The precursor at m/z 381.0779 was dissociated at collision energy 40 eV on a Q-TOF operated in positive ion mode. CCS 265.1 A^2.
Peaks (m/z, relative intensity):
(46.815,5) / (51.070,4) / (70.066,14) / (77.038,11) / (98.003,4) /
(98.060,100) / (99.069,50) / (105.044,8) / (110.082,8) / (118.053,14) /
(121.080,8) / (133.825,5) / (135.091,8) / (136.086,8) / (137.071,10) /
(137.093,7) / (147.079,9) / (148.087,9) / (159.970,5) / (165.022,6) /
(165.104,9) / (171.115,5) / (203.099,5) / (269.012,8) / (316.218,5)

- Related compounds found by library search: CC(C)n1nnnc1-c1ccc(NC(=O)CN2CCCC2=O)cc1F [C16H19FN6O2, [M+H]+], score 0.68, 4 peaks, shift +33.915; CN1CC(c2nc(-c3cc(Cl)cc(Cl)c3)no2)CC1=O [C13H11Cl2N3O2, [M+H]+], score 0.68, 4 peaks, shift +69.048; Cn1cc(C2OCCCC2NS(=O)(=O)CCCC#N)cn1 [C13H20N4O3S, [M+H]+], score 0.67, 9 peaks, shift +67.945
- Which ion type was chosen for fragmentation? [M+H]+
- Neutral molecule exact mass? 380.0710
- Candidate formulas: C16H17ClN4O3S (-1.0 ppm), C10H18ClN8O2PS (+1.8 ppm), C12H23Cl2FN2O4S (-8.8 ppm), C19H12F4O4 (+9.1 ppm); 185 CHNOPSFCl formulas within 10 ppm
- Provide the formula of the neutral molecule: C16H17ClN4O3S
- Label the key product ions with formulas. 118.053 C7H6N2+; 98.060 C5H8NO+; 70.066 C4H8N+
- Which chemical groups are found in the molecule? nitrile; sulfonamide; benzene ring; pyrazole; aryl chloride
- Library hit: 4-chloro-2-cyano-N-[(2R,3S)-2-(1-methyl-1H-pyrazol-4-yl)oxan-3-yl]benzene-1-sulfonamide
- Connectivity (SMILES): Cn1cc(C2OCCCC2NS(=O)(=O)c2ccc(Cl)cc2C#N)cn1
